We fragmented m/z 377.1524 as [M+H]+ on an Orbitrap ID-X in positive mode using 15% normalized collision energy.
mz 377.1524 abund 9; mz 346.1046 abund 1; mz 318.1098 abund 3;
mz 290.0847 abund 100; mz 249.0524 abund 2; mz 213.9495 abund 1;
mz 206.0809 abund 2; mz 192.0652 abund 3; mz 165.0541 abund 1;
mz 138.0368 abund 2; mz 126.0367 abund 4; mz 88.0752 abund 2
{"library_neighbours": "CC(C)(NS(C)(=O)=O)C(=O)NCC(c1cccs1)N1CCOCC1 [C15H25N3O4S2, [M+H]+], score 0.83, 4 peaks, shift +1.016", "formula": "C19H24N2O4S", "fragments": "290.0847 C15H16NO3S+, 126.0367 C6H8NS+", "rdbe": "9", "smiles": "c1cc(OC)cc(OCC(=O)NCC(c2cccs2)N2CCOCC2)c1"}
